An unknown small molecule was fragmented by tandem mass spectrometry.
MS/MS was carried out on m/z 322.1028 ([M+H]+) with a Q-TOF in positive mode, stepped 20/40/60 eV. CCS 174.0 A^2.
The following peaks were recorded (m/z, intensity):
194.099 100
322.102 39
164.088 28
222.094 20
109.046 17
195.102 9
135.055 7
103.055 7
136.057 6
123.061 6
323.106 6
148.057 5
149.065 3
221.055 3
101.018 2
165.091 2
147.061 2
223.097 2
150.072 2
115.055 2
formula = C15H16FN3O2S
smiles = O=C(CN1CCOC(c2ccccc2F)C1)Nc1nccs1
